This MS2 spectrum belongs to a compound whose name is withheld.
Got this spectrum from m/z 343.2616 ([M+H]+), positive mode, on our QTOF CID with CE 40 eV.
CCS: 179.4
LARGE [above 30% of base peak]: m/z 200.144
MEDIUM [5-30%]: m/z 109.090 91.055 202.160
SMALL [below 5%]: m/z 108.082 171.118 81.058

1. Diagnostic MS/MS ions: 91.055 = benzyl/tropylium
2. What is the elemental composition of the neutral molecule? C19H30N6
3. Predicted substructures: tertiary amine; benzene ring; piperidine
4. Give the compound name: [(1-benzyl-4-methylpiperidin-4-yl)methyl](methyl)[1-(1-methyl-1H-1,2,3,4-tetrazol-5-yl)ethyl]amine
5. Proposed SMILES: CC(c1nnnn1C)N(C)CC1(C)CCN(Cc2ccccc2)CC1
